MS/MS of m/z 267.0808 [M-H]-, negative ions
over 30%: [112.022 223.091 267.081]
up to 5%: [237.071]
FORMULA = C12H16N2O3S
PRECURSOR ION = C12H15N2O3S-
SMILES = CCc1ncc(C(=O)N2CCC(C)(C(=O)O)C2)s1
INSTRUMENT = Bruker timsTOF Pro 2
COLLISION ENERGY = 20 eV
CCS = 169.1
